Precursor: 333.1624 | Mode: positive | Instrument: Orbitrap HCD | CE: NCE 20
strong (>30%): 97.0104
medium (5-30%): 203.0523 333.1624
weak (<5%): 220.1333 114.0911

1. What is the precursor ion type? [M+H]+
2. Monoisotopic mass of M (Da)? 332.1558
3. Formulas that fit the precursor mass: C17H26ClFO3 (-1.0 ppm), C15H22F2N2O4 (+1.1 ppm), C18H24N2O2S (-2.2 ppm); 27 CHNOPSFCl formulas within 5 ppm
4. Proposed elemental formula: C18H24N2O2S
5. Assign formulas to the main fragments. 203.0523 C12H11OS+, 97.0104 C5H5S+
6. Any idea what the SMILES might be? c1csc(COc2ccc(CNCCN3CCOCC3)cc2)c1
